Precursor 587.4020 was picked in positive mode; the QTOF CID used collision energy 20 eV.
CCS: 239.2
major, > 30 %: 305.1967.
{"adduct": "[2M+Na]+", "formula": "C14H26N4O2", "rdbe": "4"}
